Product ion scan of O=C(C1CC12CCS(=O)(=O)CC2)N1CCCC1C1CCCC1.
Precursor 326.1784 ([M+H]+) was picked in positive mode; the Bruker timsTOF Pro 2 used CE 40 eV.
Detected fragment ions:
- abundant (>30%): 93.0702, 140.1437
- less abundant (5-30%): 77.0391, 81.0703, 91.0545, 123.1174, 159.0481, 187.0431
- low abundance (<5%): 79.0542, 95.0860, 151.0214, 166.1230, 326.1788
Ion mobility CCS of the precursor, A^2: 177.8
